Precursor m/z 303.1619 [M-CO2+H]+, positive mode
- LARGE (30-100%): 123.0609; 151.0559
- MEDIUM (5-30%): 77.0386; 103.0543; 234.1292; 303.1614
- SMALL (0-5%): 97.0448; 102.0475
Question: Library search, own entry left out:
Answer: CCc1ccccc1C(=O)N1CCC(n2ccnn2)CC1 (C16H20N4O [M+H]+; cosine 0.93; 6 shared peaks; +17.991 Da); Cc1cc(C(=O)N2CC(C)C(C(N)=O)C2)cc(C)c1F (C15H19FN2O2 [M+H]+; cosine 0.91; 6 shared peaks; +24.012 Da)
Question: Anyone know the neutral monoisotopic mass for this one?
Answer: 346.1441
Question: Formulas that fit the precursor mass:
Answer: C17H19FN4O3 (+1.0 ppm), C10H27N4O5PS (+1.4 ppm), C17H22N4O2S (-5.5 ppm), C11H21F3N4O5 (-5.6 ppm), C17H19F5N2 (-6.9 ppm); 70 CHNOPSFCl formulas within 10 ppm
Question: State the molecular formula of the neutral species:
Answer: C17H19FN4O3
Question: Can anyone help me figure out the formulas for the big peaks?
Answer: 234.1292 C14H17FNO+; 151.0559 C9H8FO+; 123.0609 C8H8F+; 103.0543 C8H7+; 77.0386 C6H5+
Question: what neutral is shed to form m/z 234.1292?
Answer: C2H3N3
Question: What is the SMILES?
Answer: Cc1cc(C(=O)N2CCC(n3cc(C(=O)O)nn3)CC2)cc(C)c1F
Question: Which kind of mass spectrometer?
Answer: Bruker timsTOF Pro 2
Question: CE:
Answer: stepped 20/40/60 eV
Question: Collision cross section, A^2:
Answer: 168.9
